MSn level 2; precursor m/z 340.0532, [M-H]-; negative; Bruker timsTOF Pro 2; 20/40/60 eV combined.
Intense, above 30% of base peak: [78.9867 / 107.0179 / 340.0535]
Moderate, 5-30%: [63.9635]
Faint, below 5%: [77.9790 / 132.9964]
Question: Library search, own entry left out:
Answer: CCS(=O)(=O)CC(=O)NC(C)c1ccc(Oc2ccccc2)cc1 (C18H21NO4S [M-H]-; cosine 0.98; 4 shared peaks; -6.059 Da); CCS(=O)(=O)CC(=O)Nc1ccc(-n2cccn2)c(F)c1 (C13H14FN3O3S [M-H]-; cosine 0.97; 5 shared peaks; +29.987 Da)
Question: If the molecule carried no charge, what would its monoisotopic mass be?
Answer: 341.0601
Question: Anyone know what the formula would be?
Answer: C14H16ClN3O3S
Question: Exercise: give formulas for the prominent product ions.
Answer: 107.0179 C3H7O2S-, 78.9867 CH3O2S-, 63.9635 O2S-
Question: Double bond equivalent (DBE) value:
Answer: 8
Question: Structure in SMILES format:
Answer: CCS(=O)(=O)CC(=O)Nc1cc(C)nn1-c1cccc(Cl)c1
